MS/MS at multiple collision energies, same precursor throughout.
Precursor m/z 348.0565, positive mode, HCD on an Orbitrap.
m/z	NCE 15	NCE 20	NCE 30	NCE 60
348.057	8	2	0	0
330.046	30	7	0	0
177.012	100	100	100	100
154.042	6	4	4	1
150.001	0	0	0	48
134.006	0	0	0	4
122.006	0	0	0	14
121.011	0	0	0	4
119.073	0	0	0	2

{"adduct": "[M+H]+", "fragments": "330.046 C16H13ClN3OS+, 177.012 C8H5N2OS+", "formula": "C16H14ClN3O2S", "smiles": "O=C(NCC(O)c1cccc(Cl)c1)c1cn[nH]c1-c1ccsc1"}
